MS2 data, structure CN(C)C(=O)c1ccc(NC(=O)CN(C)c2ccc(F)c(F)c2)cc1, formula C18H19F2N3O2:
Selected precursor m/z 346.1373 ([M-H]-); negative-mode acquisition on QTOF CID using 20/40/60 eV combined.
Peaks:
strong (>30%): 163.0881 [C9H11N2O-] 346.1380 [C18H18F2N3O2-]
medium (5-30%): 91.0434 119.0378 [C7H5NO-] 148.0645 [C8H8N2O-] 167.0195 [C8H3F2NO-] 182.0421 [C9H6F2NO-]
weak (<5%): 113.0203 [C6H3F2-] 147.0569 [C8H7N2O-] 203.0829 [C11H11N2O2-]
